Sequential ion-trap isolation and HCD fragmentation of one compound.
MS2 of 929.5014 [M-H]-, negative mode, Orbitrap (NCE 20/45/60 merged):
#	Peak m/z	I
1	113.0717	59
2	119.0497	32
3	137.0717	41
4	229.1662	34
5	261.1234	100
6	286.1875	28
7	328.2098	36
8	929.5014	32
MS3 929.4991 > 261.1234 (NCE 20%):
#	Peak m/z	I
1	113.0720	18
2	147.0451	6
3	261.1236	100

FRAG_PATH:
C46H65N12O9- -(C32H48N10O6)-> C14H17N2O3-
Formula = C46H66N12O9
Smiles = CCC(C)C(NC(=O)C(Cc1ccc(O)cc1)NC(=O)C(NC(=O)C(N)CCCN=C(N)N)C(C)C)C(=O)NC(Cc1cnc[nH]1)C(=O)N1CCCC1C(=O)NC(Cc1ccccc1)C(=O)O
Name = Angiotensin iii
